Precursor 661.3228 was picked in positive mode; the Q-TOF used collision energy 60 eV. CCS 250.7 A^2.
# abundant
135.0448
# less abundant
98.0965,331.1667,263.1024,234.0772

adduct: [2M+H]+
neutral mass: 330.1580
formula: C18H22N2O4
precursor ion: C36H45N4O8+
fragments: 331.1667 C18H23N2O4+, 263.1024 C13H15N2O4+, 234.0772 C12H12NO4+, 135.0448 C8H7O2+, 98.0965 C6H12N+
smiles: O=C(NCc1cccc2c1OCO2)C1CC(=O)N(C2CCCC2)C1
